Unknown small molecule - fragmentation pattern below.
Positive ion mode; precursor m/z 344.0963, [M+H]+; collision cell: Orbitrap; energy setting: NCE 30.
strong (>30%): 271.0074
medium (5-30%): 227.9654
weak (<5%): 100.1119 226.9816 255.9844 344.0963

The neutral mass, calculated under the [M+H]+ assumption, is 344.0963 - 1.0073 = 343.0890 Da.
The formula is C14H22BrN3O2 (-1.5 ppm, RDBE 5).
Candidate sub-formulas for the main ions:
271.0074 C10H12BrN2O2+, loss of diethylamine (C4H11N)
227.9654 C8H7BrNO2+, loss of C6H16N2
Conclusion: bromopride, C14H22BrN3O2, c1(OC)cc(N)c(Br)cc1C(=O)NCCN(CC)CC.
